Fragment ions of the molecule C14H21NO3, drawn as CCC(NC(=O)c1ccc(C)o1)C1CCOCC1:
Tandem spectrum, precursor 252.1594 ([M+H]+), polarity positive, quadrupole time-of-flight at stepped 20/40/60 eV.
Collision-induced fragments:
| m/z | rel. int. |
|---|---|
| 83.049 | 56 |
| 83.086 | 59 |
| 109.029 | 999 |
| 109.102 | 86 |
| 126.056 | 858 |
| 127.112 | 93 |
| 166.087 | 76 |
| 252.160 | 223 |
Ion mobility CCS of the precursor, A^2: 156.1
